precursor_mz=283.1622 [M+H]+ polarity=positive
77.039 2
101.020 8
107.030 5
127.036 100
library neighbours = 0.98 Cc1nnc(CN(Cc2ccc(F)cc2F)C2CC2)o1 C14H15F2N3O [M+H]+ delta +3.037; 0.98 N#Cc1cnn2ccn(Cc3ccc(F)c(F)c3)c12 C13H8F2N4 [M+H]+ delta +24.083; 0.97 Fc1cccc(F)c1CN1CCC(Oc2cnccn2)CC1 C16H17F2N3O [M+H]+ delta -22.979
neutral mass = 282.1544
candidate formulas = C15H20F2N2O (+2.0 ppm), C13H25F2O2P (-3.9 ppm), C14H25ClF2O (-4.5 ppm), C12H27ClN2OS (+5.9 ppm), C11H27N2O2PS (+6.5 ppm); 17 CHNOPSFCl formulas within 10 ppm
formula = C15H20F2N2O
fragments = 127.036 C7H5F2+
smiles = C1CCC(N(Cc2cc(F)ccc2F)C(=O)CNC)C1
instrument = Bruker timsTOF Pro 2
collision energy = 60 eV
ccs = 168.9
